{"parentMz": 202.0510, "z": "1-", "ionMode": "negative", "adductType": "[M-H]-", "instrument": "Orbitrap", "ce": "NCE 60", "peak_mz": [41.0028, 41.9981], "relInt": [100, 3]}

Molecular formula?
C11H9NO3
Write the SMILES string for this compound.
Cc1cccc(-c2cc(C(=O)O)on2)c1
